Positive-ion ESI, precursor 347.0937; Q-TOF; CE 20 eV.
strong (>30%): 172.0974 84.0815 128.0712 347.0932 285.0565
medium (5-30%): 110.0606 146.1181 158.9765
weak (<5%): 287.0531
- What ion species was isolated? [M+H]+
- Which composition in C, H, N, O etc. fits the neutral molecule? C15H20Cl2N2O3
- Fragmentation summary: 285.0565 C13H15Cl2N2O+; 172.0974 C8H14NO3+; 158.9765 C7H5Cl2+; 146.1181 C7H16NO2+; 128.0712 C6H10NO2+; 110.0606 C6H8NO+; 84.0815 C5H10N+
- Give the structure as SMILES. O=C(NCc1ccc(Cl)c(Cl)c1)N1CCCC(OCCO)C1
